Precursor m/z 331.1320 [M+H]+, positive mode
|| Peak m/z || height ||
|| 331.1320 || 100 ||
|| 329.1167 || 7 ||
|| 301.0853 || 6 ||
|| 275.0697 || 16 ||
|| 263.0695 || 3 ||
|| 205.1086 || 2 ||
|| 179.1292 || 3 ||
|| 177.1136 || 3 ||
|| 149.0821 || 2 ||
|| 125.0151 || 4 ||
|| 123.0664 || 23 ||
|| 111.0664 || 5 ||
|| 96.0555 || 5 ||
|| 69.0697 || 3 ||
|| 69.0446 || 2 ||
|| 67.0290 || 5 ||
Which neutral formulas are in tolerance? C17H19ClN4O (0.0 ppm), C17H18F4O2 (+1.3 ppm), C14H19F5O3 (-2.2 ppm), C22H18O3 (-2.6 ppm), C14H25ClF2O2S (+4.7 ppm); 31 CHNOPSFCl formulas within 5 ppm. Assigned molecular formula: C17H19ClN4O. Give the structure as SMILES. O=C(Cc1ccc(Cl)cc1)Nc1cnc(N2CCCCC2)nc1. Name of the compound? 2-(4-CHLOROPHENYL)-N-[2-(PIPERIDIN-1-YL)PYRIMIDIN-5-YL]ACETAMIDE. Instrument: Orbitrap ID-X, MSn scans merged into one pseudo-MS2. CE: NCE 20/40/60 merged.
